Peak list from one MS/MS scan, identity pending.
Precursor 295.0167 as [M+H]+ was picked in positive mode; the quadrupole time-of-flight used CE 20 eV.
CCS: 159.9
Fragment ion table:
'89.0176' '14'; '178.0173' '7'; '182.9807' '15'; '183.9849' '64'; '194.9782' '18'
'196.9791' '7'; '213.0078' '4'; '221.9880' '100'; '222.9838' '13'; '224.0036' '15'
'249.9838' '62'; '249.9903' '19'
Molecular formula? C10H7ClN6OS
Putative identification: 2-({9-chloro-[1,2,3,4]tetrazolo[1,5-c]quinazolin-5-yl}sulfanyl)acetamide
SMILES: NC(=O)CSc1nc2ccc(Cl)cc2c2nnnn12
